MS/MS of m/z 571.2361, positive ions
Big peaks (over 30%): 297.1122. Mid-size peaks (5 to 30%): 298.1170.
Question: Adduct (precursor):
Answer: [2M+Na]+
Question: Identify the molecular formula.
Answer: C14H15FN4O
Question: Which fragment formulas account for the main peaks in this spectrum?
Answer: 297.1122 C14H15FN4NaO+
Question: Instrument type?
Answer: Bruker timsTOF Pro 2
Question: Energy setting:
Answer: 20 eV
